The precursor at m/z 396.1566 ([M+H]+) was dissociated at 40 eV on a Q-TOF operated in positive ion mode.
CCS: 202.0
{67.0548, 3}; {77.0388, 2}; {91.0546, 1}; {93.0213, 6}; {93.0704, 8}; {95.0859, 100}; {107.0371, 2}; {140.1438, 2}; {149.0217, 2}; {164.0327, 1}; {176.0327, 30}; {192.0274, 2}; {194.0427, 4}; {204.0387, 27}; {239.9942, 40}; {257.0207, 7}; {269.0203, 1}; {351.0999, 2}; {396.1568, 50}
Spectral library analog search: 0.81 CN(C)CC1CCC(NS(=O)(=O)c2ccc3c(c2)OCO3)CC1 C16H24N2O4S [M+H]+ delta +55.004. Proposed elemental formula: C16H24F3N3O3S. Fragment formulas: 239.9942 C7H5F3NO3S+; 176.0327 C7H5F3NO+; 95.0859 C7H11+; 93.0704 C7H9+; 93.0213 C5H3NO+. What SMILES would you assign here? CN(C)CC1CCC(NS(=O)(=O)c2ccc(OCC(F)(F)F)nc2)CC1. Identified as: N-{4-[(dimethylamino)methyl]cyclohexyl}-6-(2,2,2-trifluoroethoxy)pyridine-3-sulfonamide.
